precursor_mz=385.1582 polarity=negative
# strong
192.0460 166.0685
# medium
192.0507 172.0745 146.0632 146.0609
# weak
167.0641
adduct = [M+HCOO]-
formula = C17H22F2N2O3
precursor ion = C18H23F2N2O5-
smiles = CCN1C(=O)COC(C(=O)NCCC(C)(F)F)C1c1ccccc1
instrument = Bruker timsTOF Pro 2
collision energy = 20 eV
ccs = 185.6
